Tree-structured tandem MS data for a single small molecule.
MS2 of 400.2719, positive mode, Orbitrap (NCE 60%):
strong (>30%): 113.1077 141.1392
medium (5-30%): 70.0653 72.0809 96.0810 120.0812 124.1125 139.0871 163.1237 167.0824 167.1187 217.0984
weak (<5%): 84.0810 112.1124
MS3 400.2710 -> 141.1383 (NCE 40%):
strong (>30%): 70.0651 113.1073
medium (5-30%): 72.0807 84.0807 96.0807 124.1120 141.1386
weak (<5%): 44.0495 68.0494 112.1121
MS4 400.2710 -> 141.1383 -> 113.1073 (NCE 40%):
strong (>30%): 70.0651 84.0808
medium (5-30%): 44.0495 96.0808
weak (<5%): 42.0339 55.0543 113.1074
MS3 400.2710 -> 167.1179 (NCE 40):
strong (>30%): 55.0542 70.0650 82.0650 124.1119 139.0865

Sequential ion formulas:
C22H34N5O2+ -(C14H17N3O2)-> C8H17N2+ -(C2H4)-> C6H13N2+
C22H34N5O2+ -(C13H19N3O)-> C9H15N2O+
What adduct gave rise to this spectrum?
[M+H]+
Neutral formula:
C22H33N5O2
Elucidated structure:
O=C(CCNC(=O)N1CCC(N2CCCC2)C1)N1CCN(c2ccccc2)CC1
